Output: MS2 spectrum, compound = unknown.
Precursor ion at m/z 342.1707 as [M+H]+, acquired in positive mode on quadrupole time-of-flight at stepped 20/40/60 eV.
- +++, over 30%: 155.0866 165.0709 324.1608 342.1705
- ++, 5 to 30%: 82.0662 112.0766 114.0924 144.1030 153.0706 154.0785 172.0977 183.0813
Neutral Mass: 341.1627
Precursor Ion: C20H24NO4+
Fragments: 324.1608 C20H22NO3+, 165.0709 C13H9+, 155.0866 C12H11+
Neutral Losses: H2O (water) to 324.1608
Formula: C20H23NO4
Rdbe: 10
Groups: amide, alcohol, methoxy, benzene ring, pyrrolidine
Smiles: c1ccc(-c2ccccc2OCC(=O)N2CC(OC)CC2CO)cc1
